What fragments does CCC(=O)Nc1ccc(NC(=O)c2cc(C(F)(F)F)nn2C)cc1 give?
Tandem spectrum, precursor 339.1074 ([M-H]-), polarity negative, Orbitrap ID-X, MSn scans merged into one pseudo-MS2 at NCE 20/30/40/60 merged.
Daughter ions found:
41.998:20[CNO-] 52.019:8[C3H2N-] 54.035:12[C3H4N-] 64.007:18 68.996:43[CF3-] 79.030:22[C4H3N2-] 104.038:4[C6H4N2-] 105.046:32[C6H5N2-] 133.041:59[C7H5N2O-] 149.033:6[C5H4F3N2-] 189.067:100[C10H9N2O2-] 339.107:10[C15H14F3N4O2-]
